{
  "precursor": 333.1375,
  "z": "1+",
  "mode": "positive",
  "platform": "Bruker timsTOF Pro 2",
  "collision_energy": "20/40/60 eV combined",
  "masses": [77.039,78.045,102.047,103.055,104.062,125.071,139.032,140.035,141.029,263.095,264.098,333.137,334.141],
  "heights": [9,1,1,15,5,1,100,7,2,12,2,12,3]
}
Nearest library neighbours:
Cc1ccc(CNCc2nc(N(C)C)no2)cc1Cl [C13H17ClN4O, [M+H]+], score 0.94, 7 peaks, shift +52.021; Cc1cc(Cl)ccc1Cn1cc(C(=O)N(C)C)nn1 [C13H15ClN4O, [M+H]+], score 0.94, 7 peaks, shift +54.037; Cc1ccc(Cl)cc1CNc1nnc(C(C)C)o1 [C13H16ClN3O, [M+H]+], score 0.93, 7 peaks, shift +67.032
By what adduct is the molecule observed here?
[M+H]+
Possible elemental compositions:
C13H24ClF3N2S (+0.4 ppm), C18H21ClN2O2 (+3.2 ppm), C9H17FN10OS (+3.2 ppm), C13H22Cl2N6 (+5.8 ppm); 65 CHNOPSFCl formulas within 10 ppm
Molecular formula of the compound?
C18H21ClN2O2
MS2 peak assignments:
263.095 C14H16ClN2O+; 139.032 C8H8Cl+; 104.062 C8H8+; 103.055 C8H7+; 77.039 C6H5+
Name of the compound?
[(3-chloro-4-methylphenyl)methyl]({[2-(oxolan-3-yloxy)pyridin-4-yl]methyl})amine
Elucidated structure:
Cc1ccc(CNCc2ccnc(OC3CCOC3)c2)cc1Cl
